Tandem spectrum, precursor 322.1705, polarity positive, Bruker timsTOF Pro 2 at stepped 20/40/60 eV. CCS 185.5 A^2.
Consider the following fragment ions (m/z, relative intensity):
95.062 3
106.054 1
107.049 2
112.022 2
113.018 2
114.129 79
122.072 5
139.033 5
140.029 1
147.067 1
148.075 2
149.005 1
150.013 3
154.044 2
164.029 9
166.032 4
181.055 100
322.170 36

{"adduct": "[M+H]+", "neutral_mass": "321.1623", "precursor_ion": "C15H24N5OS+", "fragments": "181.055 C7H9N4S+, 164.029 C7H6N3S+, 150.013 C6H4N3S+, 114.129 C7H16N+", "formula": "C15H23N5OS", "rdbe": "7", "groups": "amide, secondary amine, pyrazole, thiazole", "smiles": "CNC(CC(C)(C)C)C(=O)Nc1nc(-c2cnn(C)c2)cs1"}
